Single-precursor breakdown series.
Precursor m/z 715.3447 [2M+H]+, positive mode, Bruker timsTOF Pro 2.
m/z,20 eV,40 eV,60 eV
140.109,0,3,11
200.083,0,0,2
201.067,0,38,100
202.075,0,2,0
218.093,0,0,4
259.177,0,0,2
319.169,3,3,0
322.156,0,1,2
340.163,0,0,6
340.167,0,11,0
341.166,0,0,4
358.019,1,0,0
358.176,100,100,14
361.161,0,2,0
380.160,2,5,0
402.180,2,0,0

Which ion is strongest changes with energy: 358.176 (C19H24N3O4+) at the low end, 201.067 (C11H9N2O2+) at the high end.
Formula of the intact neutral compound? C19H23N3O4. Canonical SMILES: COc1ccc(-n2ccc(C(=O)N3CCCCC3CCC(=O)O)n2)cc1.
